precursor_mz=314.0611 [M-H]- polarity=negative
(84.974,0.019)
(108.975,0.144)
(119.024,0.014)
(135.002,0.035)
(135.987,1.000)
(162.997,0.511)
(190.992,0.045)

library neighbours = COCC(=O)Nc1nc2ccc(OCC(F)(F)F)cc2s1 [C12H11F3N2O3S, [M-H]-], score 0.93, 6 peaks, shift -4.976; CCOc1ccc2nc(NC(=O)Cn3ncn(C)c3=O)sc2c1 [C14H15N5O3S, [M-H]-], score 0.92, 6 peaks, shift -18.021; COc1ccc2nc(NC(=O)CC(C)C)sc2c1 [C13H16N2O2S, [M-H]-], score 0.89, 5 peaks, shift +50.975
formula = C15H13N3O3S
fragments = 190.992 C8H3N2O2S-, 162.997 C7H3N2OS-, 135.002 C6H3N2S-
groups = amide; methoxy; benzene ring; pyridine; thiazole
smiles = COc1ccc2nc(NC(=O)c3ccc(OC)nc3)sc2c1
name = 6-methoxy-N-(6-methoxy-1,3-benzothiazol-2-yl)pyridine-3-carboxamide
instrument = Bruker timsTOF Pro 2
collision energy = 60 eV
ccs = 175.2
